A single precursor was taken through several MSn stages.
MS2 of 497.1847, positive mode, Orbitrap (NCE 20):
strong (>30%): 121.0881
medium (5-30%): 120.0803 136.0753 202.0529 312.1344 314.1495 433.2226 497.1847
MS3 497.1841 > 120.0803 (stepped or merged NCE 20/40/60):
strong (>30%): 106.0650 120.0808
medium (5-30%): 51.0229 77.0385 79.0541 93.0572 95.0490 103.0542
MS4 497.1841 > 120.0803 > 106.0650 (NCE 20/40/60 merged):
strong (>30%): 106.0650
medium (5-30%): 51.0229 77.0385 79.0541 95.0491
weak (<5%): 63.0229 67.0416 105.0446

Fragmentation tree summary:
C25H29N4O5S+ -(C17H19N3O5S)-> C8H10N+ -(CH2)-> C7H8N+
Which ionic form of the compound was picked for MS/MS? [M+H]+. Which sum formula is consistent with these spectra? C25H28N4O5S. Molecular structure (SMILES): C(C)c1ccc(NS(=O)(=O)c2cc(-c3c(CCC)nn4c3NC(=O)CCC4=O)ccc2OC)cc1.
